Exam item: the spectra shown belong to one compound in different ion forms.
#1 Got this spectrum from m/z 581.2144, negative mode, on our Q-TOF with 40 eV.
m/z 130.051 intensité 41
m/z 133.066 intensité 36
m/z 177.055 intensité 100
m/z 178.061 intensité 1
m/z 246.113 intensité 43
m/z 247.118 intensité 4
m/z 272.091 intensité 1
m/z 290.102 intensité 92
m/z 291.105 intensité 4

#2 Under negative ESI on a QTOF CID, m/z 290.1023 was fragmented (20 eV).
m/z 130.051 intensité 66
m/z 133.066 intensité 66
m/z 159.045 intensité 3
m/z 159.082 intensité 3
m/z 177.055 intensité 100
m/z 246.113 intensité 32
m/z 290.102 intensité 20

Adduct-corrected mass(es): 291.1108 from 581.2144 as [2M-H]-, 291.1096 from 290.1023 as [M-H]-.
formula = C15H17NO5
fragments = from the [M-H]- precursor, 246.113 C14H16NO3-; 177.055 C10H9O3-; 133.066 C9H9O-; 130.051 C5H8NO3-
smiles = O=C(O)C1COCCN1C(=O)C1CCOc2ccccc21
